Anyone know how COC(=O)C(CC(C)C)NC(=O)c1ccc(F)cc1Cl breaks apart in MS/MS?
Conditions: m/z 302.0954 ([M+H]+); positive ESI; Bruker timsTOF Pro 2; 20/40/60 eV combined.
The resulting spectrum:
108.984 7
128.991 36
156.986 100
242.075 22
CCS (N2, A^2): 163.0
